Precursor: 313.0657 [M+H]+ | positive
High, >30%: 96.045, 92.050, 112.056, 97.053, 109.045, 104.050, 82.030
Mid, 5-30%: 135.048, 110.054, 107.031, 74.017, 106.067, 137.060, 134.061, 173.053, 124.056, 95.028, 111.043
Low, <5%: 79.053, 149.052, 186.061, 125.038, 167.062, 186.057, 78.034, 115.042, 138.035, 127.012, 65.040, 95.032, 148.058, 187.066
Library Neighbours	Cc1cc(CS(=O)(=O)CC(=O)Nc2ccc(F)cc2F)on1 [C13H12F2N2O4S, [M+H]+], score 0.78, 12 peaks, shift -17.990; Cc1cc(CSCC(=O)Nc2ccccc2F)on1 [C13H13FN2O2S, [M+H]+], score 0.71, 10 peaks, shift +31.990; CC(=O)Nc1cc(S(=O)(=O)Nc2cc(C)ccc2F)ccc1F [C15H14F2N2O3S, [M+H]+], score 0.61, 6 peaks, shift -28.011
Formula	C13H13FN2O4S
Precursor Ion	C13H14FN2O4S+
Smiles	Cc1cc(CS(=O)(=O)CC(=O)Nc2ccccc2F)no1
Name	N-(2-fluorophenyl)-2-[(5-methyl-1,2-oxazol-3-yl)methanesulfonyl]acetamide
Instrument	Bruker timsTOF Pro 2
Collision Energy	60 eV
Ccs	164.2
